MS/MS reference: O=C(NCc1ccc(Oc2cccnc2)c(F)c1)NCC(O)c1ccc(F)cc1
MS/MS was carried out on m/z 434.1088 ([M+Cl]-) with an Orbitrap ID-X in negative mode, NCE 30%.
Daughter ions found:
**above 30% of base peak** 112.9851 / 180.0461 / 388.0768
